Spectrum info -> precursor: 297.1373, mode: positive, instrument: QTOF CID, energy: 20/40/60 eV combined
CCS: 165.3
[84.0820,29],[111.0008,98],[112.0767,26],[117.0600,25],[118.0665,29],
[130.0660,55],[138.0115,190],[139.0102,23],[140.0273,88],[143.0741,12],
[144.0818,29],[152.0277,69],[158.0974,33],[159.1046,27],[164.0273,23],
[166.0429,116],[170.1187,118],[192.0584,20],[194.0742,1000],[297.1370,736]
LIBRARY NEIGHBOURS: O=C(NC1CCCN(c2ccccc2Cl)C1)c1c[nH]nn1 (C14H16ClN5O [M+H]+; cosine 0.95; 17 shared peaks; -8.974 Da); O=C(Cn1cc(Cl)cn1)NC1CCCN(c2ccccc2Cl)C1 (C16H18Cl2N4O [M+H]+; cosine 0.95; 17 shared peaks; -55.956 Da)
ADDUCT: [M+H]+
NEUTRAL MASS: 296.1292
FORMULA: C15H21ClN2O2
FRAGMENTS: 194.0742 C11H13ClN+; 170.1187 C9H16NO2+; 166.0429 C9H9ClN+; 152.0277 C8H7ClN+; 140.0273 C7H7ClN+; 138.0115 C7H5ClN+; 130.0660 C9H8N+; 111.0008 C6H4Cl+
SMILES: COC(C)C(=O)NC1CCCN(c2ccccc2Cl)C1
